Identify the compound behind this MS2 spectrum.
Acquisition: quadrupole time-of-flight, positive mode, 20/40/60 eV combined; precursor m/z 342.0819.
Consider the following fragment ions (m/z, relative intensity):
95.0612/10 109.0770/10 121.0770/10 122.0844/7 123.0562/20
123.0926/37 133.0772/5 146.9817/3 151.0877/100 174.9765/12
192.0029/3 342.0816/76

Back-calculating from [M+H]+, 342.0819 - 1.0073 yields a neutral mass of 341.0746 Da.
89 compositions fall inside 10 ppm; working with C15H14ClF2N3O2 (+1.1 ppm; RDBE 9).
Observed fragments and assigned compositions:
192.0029 C7H5ClF2NO+, loss of C8H10N2O
174.9765 C7H2ClF2O+, loss of C8H13N3O
Structural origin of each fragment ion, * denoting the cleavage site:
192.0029 *NC(=O)c1cc(F)c(F)cc1Cl
174.9765 *C(=O)c1cc(F)c(F)cc1Cl
These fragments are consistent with 2-chloro-4,5-difluoro-N-[3-(4-methyl-1H-imidazol-2-yl)oxolan-3-yl]benzamide, C15H14ClF2N3O2 (C1OCCC1(NC(=O)c1cc(F)c(F)cc1Cl)c1nc(C)c[nH]1).
